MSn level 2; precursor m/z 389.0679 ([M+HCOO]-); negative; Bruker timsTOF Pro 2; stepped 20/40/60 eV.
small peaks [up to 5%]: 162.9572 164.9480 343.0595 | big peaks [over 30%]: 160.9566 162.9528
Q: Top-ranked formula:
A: C15H18Cl2N2O3
Q: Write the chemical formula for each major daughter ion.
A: 160.9566 C6H3Cl2O-
Q: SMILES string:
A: CN1CC(NC(=O)CCOc2cc(Cl)cc(Cl)c2)CCC1=O
